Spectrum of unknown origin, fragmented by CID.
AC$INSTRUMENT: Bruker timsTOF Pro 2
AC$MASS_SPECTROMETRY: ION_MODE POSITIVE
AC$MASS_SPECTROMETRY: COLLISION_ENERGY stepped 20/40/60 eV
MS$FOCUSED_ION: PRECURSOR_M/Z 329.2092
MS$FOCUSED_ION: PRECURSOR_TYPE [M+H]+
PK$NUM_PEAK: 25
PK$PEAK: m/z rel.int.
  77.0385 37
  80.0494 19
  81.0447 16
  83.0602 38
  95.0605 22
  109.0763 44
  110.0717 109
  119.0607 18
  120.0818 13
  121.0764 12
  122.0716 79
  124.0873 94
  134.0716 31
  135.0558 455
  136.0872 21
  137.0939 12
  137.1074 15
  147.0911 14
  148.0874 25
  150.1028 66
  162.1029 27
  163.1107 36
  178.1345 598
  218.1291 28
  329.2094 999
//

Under [M+H]+, neutral M equals 329.2092 - 1.0073 = 328.2019 Da.
Mass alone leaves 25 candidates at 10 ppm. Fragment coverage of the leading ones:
C14H25FN6O2 -1.2 ppm, 98%
C17H24N6O +2.3 ppm, 100%
C15H29N4O2P -2.7 ppm, 98%
The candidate C17H24N6O wins on explained fragment intensity; error +2.3 ppm, RDBE 9.
Fragment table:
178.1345 C10H16N3+, loss of C7H9N3O
150.1028 C8H12N3+, loss of C9H13N3O
135.0558 C7H7N2O+, loss of C10H18N4
124.0873 C6H10N3+, loss of C11H15N3O
122.0716 C6H8N3+, loss of C11H17N3O
110.0717 C5H8N3+, loss of C12H17N3O
109.0763 C6H9N2+, loss of C11H16N4O
For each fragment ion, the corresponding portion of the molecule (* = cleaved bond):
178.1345 *C1CCCN(c2cc(C)nn2C)C1
135.0558 *C(=O)c1cc2n(n1)CCC2
110.0717 *N(*)c1cc(C)nn1C
109.0763 *c1cc2n(n1)CCC2
The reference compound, Cc1cc(N2CCCC(NC(=O)c3cc4n(n3)CCC4)C2)n(C)n1, has the formula C17H24N6O.
